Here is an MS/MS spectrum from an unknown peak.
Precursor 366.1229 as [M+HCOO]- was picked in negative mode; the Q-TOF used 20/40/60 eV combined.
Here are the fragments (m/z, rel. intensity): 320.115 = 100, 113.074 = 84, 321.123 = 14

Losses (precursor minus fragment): CH2O2 (formic acid from the adduct) to 320.115. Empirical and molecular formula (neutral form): C16H20ClN3O2. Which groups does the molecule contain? lactam; urea; benzene ring; aryl chloride. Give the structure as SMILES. O=C1CCN(C(=O)NC(c2ccc(Cl)cc2)C2CC2)CCN1.
